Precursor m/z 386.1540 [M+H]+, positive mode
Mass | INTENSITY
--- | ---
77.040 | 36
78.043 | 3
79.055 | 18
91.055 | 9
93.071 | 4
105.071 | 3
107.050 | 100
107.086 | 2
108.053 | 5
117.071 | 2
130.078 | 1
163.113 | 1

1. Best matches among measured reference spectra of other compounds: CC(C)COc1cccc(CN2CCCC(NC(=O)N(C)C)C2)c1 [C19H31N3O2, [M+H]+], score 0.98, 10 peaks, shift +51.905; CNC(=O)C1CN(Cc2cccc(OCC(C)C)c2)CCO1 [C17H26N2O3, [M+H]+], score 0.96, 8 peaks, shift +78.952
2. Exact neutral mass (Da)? 385.1460
3. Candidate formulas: C12H22ClF6N5 (-0.2 ppm), C20H23N3O3S (+1.8 ppm), C13H17F6N7 (+4.6 ppm), C11H23N5O10 (+5.8 ppm), C16H25ClN5O2P (+8.5 ppm); 104 CHNOPSFCl formulas within 10 ppm
4. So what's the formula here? C20H23N3O3S
5. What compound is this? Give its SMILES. CC(C)COc1cccc(CNc2ncnc3ccc(S(C)(=O)=O)cc23)c1
6. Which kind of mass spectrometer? Bruker timsTOF Pro 2
7. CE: 60 eV
8. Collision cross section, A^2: 202.8
